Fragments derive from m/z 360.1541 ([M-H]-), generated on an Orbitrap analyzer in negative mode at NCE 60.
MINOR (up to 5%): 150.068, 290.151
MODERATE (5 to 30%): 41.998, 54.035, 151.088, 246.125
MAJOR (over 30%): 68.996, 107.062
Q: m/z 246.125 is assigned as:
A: C13H16N3O2-
Q: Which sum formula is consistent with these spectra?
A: C16H22F3N3O3
Q: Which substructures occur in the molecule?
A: amide, alcohol, pyrazole, trifluoromethyl
Q: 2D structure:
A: FC(F)(F)C1(O)CCC(NC(=O)c2n[nH]c3c2CC(C)OC3C)CC1
